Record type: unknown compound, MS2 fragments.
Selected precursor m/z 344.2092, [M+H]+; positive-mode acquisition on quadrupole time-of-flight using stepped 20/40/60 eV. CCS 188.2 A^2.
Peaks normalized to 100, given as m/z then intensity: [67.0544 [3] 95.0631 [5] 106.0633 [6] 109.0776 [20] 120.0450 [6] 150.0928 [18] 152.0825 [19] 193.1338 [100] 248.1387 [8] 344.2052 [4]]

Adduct [M+H]+ -> M = 344.2092 - 1.0073 = 343.2019 Da
Taking C18H25N5O2 from the 27 candidates at 10 ppm (+3.2 ppm error, RDBE 9).
Subformula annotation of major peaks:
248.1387 C13H18N3O2+, loss of C5H8N2
193.1338 C11H17N2O+, loss of C7H9N3O
152.0825 C7H10N3O+, loss of C11H16N2O
150.0928 C9H12NO+, loss of C9H14N4O
109.0776 C6H9N2+, loss of C12H17N3O2
The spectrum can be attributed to N-[(1,3-dimethyl-1H-pyrazol-5-yl)methyl]-4-(2-methoxyphenyl)piperazine-1-carboxamide, C18H25N5O2, COc1ccccc1N1CCN(C(=O)NCc2cc(C)nn2C)CC1.
